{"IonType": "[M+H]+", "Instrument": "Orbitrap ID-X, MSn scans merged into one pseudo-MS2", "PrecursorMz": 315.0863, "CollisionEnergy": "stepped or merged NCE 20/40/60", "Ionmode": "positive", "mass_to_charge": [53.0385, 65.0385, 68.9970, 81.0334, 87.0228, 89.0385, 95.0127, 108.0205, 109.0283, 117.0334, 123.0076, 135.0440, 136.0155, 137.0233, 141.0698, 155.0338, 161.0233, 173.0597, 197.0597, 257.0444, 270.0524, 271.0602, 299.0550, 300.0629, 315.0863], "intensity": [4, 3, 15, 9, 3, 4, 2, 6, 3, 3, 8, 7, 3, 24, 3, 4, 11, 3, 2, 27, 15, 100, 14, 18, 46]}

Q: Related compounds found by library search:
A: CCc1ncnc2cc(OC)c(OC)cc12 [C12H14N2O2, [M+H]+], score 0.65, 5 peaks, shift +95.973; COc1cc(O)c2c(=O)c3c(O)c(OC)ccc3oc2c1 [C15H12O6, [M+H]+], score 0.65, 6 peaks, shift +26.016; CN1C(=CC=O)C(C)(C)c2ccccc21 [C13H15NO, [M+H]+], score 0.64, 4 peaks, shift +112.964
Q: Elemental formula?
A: C17H14O6
Q: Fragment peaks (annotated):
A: 300.0629 C16H12O6+; 299.0550 C16H11O6+; 271.0602 C15H11O5+; 270.0524 C15H10O5+; 257.0444 C14H9O5+
Q: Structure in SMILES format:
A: COc1cc(OC)c2c(=O)cc(-c3ccc(O)c(O)c3)oc2c1
Q: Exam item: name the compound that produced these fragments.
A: 5,7-Dimethoxyluteolin
